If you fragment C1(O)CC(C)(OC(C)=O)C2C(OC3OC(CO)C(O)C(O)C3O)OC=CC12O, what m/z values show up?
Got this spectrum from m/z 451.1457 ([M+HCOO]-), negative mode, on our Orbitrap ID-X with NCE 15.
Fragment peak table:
strong (>30%): 179.056 [C6H11O6-] 345.117 405.138 [C17H25O11-]
medium (5-30%): 89.024 [C3H5O3-] 119.035 [C4H7O4-] 161.045 [C6H9O5-] 165.056 [C9H9O3-] 183.066 [C9H11O4-]
weak (<5%): 44.998 [CHO2-] 59.014 [C2H3O2-] 71.014 [C3H3O2-] 101.024 [C4H5O3-] 113.024 [C5H5O3-] 143.035 [C6H7O4-] 207.066 [C11H11O4-] 451.143
